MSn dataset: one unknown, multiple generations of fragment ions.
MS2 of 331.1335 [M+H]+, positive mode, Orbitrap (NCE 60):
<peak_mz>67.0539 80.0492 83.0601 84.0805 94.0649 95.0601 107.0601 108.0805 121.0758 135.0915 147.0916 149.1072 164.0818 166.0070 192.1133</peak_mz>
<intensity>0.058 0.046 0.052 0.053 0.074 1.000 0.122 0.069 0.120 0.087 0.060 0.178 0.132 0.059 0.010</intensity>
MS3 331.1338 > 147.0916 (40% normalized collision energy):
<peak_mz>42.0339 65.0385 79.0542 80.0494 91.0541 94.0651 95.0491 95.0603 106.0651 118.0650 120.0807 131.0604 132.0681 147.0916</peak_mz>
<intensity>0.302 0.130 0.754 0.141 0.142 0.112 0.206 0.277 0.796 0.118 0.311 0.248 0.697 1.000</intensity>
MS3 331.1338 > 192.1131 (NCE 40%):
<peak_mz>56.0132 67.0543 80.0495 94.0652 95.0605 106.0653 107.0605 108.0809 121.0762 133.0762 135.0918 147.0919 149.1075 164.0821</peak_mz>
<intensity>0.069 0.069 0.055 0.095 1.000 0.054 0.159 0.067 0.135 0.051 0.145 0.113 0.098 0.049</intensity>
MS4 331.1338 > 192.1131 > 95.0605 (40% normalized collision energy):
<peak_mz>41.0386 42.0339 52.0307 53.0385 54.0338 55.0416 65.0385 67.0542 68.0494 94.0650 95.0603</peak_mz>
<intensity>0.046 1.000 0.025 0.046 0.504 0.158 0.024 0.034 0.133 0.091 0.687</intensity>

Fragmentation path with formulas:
C15H19N6OS+ -(C6H8N4OS)-> C9H11N2+
C15H19N6OS+ -(C5H5N3S)-> C10H14N3O+ -(C5H7NO)-> C5H7N2+
Formula	C15H18N6OS
Smiles	n1(C)cc(C2CCN(C(=O)Nc3snc(C)c3C#N)CC2)cn1
